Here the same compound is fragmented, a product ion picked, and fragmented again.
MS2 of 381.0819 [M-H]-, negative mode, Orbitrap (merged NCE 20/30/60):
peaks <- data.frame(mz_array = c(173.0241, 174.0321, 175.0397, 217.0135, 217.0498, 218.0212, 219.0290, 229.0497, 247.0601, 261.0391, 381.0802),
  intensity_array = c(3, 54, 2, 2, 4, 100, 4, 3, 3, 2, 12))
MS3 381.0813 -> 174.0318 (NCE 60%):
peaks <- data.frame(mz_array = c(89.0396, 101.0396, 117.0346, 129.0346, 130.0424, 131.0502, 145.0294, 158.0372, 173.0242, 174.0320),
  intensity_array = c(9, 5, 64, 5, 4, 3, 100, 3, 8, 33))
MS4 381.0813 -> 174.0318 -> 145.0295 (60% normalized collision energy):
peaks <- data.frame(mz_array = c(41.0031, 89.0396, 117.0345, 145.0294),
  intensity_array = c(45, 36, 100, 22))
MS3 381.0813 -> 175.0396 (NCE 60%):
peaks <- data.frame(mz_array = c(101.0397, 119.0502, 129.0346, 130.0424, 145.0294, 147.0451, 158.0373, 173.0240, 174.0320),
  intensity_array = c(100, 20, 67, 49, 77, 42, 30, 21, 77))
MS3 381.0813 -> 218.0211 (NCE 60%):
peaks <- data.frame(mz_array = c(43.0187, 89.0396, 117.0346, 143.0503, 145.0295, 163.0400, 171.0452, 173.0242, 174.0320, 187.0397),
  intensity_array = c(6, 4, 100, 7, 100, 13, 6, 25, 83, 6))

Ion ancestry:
C17H17O10- -(C7H11O7)-> C10H6O3- -(CHO)-> C9H5O2-
C17H17O10- -(C7H10O7)-> C10H7O3-
C17H17O10- -(C6H11O5)-> C11H6O5-
{"formula": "C17H18O10", "smiles": "O=C(O)c1cc(O)c2cccc(O)c2c1OC1OC(CO)C(O)C(O)C1O"}
